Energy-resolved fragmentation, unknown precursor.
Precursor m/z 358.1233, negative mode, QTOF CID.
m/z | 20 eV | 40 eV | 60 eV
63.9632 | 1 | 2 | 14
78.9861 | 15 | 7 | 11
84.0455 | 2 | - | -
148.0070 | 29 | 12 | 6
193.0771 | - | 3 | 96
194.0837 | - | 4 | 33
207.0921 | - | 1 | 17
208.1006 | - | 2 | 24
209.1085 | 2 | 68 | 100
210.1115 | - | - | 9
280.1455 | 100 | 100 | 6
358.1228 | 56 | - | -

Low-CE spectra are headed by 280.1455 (C17H18N3O-); high-CE spectra are headed by 209.1085 (C14H13N2-).
Question: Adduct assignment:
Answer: [M-H]-
Question: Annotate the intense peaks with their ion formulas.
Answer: 280.1455 C17H18N3O-; 209.1085 C14H13N2-; 207.0921 C14H11N2-; 193.0771 C13H9N2-; 148.0070 C4H6NO3S-; 78.9861 CH3O2S-; 63.9632 O2S-
Question: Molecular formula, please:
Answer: C18H21N3O3S
Question: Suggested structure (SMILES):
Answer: CN(CC(=O)Nc1ccc(N2CCc3ccccc32)cc1)S(C)(=O)=O
